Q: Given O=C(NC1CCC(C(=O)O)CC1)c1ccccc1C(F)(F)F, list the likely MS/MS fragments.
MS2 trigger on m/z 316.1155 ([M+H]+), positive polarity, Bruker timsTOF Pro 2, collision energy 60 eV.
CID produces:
m/z 173.022|136 145.027|1000 130.029|222 125.020|34 102.034|129 95.030|51 81.071|54 79.055|47
